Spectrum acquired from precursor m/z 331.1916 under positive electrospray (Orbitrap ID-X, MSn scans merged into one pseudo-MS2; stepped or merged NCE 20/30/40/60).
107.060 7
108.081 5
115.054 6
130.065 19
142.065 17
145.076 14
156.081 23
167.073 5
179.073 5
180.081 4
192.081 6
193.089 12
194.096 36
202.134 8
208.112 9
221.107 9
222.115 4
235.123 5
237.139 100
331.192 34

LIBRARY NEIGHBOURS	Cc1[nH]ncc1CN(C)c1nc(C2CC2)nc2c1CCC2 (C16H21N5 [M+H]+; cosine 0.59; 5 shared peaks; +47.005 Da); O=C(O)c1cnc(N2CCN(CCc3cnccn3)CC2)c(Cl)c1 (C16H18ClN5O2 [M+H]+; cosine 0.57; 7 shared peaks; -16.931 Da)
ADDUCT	[M+H]+
NEUTRAL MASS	330.1844
CANDIDATE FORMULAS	C21H22N4 (-0.4 ppm), C10H27FN6O3S (-1.9 ppm), C8H27ClN10S (+4.2 ppm); 18 CHNOPSFCl formulas within 5 ppm
FORMULA	C21H22N4
PRECURSOR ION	C21H23N4+
SMILES	c1ccc(N2CC3CCN(Cc4ccnc5ccccc45)C3C2)nc1
